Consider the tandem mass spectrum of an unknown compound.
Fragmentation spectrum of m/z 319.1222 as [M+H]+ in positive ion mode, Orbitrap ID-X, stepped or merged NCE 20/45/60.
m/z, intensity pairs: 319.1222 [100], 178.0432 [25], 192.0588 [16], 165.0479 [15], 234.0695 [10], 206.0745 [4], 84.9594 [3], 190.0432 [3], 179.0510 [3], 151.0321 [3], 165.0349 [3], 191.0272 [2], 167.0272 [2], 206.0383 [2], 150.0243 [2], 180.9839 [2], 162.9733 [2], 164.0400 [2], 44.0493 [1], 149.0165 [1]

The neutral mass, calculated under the [M+H]+ assumption, is 319.1222 - 1.0073 = 318.1149 Da.
29 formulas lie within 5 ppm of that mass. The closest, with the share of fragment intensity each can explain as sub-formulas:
C15H18N4O2S -0.4 ppm, 91%
C7H20ClFN8OS -1.3 ppm, 84%
C10H19ClN8S +2.3 ppm, 83%
C8H21ClFN6O2P +4.1 ppm, 90%
Coverage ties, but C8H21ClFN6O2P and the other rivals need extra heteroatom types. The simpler C15H18N4O2S is right (-0.4 ppm; RDBE 9).
Fragment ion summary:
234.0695 C11H12N3OS+, loss of C4H7NO
206.0745 C10H12N3S+, loss of C5H7NO2
192.0588 C9H10N3S+, loss of C6H9NO2
190.0432 C9H8N3S+, loss of C6H11NO2
179.0510 C8H9N3S+, loss of C7H10NO2
178.0432 C8H8N3S+, loss of C7H11NO2
Confirmed: Cc1csc2c(N3CCOC(C(=O)NC4CC4)C3)ncnc12 (C15H18N4O2S).
